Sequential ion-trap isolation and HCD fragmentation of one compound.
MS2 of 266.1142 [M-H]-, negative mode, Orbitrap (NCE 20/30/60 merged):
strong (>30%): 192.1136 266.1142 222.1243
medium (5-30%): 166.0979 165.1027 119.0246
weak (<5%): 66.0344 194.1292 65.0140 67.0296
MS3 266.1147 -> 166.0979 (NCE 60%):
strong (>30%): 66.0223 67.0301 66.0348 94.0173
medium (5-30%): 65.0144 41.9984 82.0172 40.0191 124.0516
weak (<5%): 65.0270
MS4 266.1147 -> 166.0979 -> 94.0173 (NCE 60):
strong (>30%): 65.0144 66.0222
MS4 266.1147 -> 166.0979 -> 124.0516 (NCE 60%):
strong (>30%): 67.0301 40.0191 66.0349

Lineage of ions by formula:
C12H16N3O4- -(C4H4O3)-> C8H12N3O- -(C4H10N)-> C4H2N2O-
C12H16N3O4- -(C4H4O3)-> C8H12N3O- -(C3H6)-> C5H6N3O-
1. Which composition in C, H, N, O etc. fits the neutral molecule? C12H17N3O4
2. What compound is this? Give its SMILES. OC(=O)CN(CCC)C(=O)c1cnc2n1CCOC2
